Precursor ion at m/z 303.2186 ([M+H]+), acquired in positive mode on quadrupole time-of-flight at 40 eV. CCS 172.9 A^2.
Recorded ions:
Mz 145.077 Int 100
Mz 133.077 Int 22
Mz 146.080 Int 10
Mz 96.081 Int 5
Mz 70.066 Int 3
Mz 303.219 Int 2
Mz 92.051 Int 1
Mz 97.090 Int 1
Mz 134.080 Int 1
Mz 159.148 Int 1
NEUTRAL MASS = 302.2107
PRECURSOR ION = C17H27N4O+
FRAGMENTS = 145.077 C9H9N2+, 133.077 C8H9N2+, 96.081 C6H10N+
FORMULA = C17H26N4O
RDBE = 7
GROUPS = alcohol, secondary amine, tertiary amine, pyridine, piperidine, imidazole
SMILES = c1nc2c(C)cccn2c1CNC1(CCO)CCN(C)CC1
